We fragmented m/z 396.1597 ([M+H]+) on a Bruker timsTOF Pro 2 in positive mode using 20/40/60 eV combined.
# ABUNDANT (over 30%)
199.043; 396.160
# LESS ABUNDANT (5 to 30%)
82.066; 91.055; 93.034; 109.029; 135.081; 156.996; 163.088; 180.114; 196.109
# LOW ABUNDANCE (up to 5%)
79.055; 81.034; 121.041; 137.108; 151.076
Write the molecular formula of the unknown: C18H25N3O5S
Substructures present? imide; sulfonamide; urea; benzene ring; piperidine
Propose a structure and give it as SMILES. CCCOc1ccc(S(=O)(=O)N2CCC(C3(C)NC(=O)NC3=O)CC2)cc1
